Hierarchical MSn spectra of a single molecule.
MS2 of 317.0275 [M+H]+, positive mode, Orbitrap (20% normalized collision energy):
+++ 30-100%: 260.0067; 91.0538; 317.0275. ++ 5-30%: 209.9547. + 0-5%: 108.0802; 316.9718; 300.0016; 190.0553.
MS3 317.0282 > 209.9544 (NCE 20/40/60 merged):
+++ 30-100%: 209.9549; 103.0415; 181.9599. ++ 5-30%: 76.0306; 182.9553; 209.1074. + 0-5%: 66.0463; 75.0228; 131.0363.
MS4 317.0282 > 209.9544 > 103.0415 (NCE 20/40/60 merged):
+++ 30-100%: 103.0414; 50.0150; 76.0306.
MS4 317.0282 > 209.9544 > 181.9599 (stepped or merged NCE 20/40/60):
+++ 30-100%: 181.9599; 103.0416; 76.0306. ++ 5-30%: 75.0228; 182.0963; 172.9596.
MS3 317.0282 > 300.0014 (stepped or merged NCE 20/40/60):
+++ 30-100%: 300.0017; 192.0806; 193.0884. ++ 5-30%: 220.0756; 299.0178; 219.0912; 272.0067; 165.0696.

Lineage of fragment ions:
C15H14BrN2O+ -(C7H9N)-> C8H5BrNO+ -(CBrO)-> C7H5N+
C15H14BrN2O+ -(C7H9N)-> C8H5BrNO+ -(CO)-> C7H5BrN+
C15H14BrN2O+ -(H3N)-> C15H11BrNO+
Question: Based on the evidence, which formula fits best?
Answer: C15H13BrN2O
Question: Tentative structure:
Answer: O=C1CNC(c2ccccc2)c2cc(Br)ccc2N1
